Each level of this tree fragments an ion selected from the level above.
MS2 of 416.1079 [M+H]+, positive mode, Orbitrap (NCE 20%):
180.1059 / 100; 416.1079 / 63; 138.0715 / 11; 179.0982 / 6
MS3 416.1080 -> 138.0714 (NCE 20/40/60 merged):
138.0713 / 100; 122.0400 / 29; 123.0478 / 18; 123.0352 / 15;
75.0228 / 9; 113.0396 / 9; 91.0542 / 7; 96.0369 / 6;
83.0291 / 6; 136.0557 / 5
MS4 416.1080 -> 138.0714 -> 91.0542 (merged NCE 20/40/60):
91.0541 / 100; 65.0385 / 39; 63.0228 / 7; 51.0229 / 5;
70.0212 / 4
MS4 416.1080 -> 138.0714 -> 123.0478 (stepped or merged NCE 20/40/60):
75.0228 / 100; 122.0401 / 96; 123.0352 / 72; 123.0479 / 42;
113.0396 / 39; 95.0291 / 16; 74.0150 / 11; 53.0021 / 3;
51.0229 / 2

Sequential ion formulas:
C20H19FN3O4S+ -(C12H10N2O4S)-> C8H9FN+ -(CH2FN)-> C7H7+
C20H19FN3O4S+ -(C12H10N2O4S)-> C8H9FN+ -(CH3)-> C7H6FN+
1. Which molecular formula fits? C20H18FN3O4S
2. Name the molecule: 1-{4H-CHROMENO[3,4-D][1,2]OXAZOLE-8-SULFONYL}-4-(4-FLUOROPHENYL)PIPERAZINE
3. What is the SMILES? O=S(=O)(c1ccc2c(c1)-c1oncc1CO2)N1CCN(c2ccc(F)cc2)CC1
